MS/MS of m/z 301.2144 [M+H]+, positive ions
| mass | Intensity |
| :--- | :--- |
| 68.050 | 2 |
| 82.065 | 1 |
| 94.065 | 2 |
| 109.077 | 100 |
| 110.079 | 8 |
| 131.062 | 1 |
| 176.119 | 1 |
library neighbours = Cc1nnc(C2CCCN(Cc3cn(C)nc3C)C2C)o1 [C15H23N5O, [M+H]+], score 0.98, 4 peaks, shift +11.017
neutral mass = 300.2062
candidate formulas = C16H24N6 (+2.9 ppm), C15H28N2O4 (+7.4 ppm), C17H29FO3 (-9.8 ppm); 10 CHNOPSFCl formulas within 10 ppm
formula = C16H24N6
precursor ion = C16H25N6+
fragments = 109.077 C6H9N2+
smiles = Cc1c(CN2CCCC2c2ccc(N(C)C)nn2)cnn1C
instrument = Bruker timsTOF Pro 2
collision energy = 60 eV
ccs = 171.8
